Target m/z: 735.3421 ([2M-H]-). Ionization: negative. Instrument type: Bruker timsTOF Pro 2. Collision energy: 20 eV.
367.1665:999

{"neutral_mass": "368.1736", "formula": "C21H24N2O4", "precursor_ion": "C42H47N4O8-"}
